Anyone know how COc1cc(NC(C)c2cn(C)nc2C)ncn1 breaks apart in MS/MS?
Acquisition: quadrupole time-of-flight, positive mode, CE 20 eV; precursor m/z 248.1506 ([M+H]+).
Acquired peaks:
<5%: 99.0560. 5-30%: 152.0822. >30%: 123.0921 / 126.0664.
Collision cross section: 156.4
